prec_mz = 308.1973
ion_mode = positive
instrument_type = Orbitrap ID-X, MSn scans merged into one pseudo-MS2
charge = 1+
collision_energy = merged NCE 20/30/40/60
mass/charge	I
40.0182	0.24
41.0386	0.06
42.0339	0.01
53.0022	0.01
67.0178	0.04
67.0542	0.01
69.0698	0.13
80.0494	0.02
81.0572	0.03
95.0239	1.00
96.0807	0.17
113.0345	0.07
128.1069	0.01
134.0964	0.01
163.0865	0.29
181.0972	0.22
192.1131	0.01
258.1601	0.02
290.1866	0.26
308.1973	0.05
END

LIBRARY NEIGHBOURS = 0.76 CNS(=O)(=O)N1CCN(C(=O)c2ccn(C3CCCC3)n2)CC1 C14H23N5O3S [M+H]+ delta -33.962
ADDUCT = [M+H]+
FORMULA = C16H25N3O3
FRAGMENTS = 290.1866 C16H24N3O2+, 163.0865 C9H11N2O+, 96.0807 C6H10N+, 95.0239 C4H3N2O+, 69.0698 C5H9+, 67.0178 C4H3O+, 41.0386 C3H5+, 40.0182 C2H2N+
NEUTRAL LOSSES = H2O (water) to 290.1866
NAME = 1-(1-cyclopentyl-1H-pyrazole-3-carbonyl)-4-(methoxymethyl)piperidin-4-ol
SMILES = COCC1(O)CCN(C(=O)c2ccn(C3CCCC3)n2)CC1
